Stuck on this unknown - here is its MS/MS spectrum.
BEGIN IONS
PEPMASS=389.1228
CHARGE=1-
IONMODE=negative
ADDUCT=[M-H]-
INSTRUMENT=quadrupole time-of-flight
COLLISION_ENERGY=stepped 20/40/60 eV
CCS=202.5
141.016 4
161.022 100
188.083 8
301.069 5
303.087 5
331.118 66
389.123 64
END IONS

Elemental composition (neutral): C19H17F3N4O2. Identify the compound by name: N-[3-(4-ethyl-4H-1,2,4-triazol-3-yl)phenyl]-2-[3-(trifluoromethyl)phenoxy]acetamide. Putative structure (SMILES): CCn1cnnc1-c1cccc(NC(=O)COc2cccc(C(F)(F)F)c2)c1.
